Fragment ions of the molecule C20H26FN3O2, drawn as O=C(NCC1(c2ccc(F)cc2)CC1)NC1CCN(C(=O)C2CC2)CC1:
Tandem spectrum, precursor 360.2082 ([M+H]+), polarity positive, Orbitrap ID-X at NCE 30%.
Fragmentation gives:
127.0865,394 "C6H11N2O+"; 149.0761,919 "C10H10F+"; 152.1069,785 "C9H14NO+"; 166.1026,409 "C10H13FN+";
169.1336,614 "C9H17N2O+"; 195.1128,525 "C10H15N2O2+"; 232.0540,1000; 315.0909,440
